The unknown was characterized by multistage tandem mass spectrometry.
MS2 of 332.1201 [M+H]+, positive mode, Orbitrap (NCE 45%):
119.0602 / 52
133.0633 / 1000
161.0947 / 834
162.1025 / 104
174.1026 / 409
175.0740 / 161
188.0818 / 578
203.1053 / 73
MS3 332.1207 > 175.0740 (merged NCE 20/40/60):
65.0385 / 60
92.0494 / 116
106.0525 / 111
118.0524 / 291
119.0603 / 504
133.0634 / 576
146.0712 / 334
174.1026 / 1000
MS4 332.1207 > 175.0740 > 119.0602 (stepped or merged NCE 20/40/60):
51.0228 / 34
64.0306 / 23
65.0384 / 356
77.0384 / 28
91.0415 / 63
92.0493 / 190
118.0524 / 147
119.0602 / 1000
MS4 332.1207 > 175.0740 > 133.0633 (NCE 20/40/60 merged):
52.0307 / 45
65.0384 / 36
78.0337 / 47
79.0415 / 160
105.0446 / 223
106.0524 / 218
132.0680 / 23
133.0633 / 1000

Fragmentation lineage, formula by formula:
C17H16F2N3O2+ -(C8H7F2O)-> C9H9N3O+ -(C2H2NO)-> C7H7N2+
C17H16F2N3O2+ -(C8H7F2O)-> C9H9N3O+ -(C2H2O)-> C7H7N3+
Neutral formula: C17H15F2N3O2
Give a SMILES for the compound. CCn1c(NC(=O)COc2ccc(F)cc2F)nc2ccccc21
